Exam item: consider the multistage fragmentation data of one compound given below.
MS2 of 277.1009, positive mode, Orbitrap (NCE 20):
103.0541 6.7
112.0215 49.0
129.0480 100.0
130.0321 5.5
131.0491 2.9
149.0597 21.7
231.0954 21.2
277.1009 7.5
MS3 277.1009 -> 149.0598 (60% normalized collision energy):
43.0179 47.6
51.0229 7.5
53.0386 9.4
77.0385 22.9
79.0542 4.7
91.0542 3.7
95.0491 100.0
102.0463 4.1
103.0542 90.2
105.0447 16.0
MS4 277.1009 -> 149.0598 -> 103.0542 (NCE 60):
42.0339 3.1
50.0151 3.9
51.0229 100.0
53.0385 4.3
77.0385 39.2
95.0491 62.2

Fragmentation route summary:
C14H17N2O2S+ -(C5H8N2S)-> C9H9O2+ -(CH2O2)-> C8H7+
adduct	[M+H]+
formula	C14H16N2O2S
smiles	Cc1nc(CNC(C)(C(=O)O)c2ccccc2)cs1
